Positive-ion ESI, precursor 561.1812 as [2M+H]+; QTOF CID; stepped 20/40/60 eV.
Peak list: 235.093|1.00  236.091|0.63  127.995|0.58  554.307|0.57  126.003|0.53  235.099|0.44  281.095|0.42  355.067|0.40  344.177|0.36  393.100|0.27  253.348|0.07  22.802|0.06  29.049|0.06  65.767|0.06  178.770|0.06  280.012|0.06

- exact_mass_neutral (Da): 280.0882
- Formula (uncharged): C13H16N2O3S
- Fragmentation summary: 281.095 C13H17N2O3S+
- Translate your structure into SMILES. Cc1nscc1C(=O)N1CC2CCCC2C1C(=O)O
